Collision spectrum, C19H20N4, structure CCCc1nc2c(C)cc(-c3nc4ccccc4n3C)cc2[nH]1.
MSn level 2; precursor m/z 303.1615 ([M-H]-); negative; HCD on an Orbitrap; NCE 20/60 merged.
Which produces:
303.161(100) [C19H19N4-] 288.137(2) [C18H16N4-] 287.129(3) [C18H15N4-] 274.121(21) [C17H14N4-] 273.114(2) [C17H13N4-] 260.106(18) [C16H12N4-] 259.098(28) [C16H11N4-]
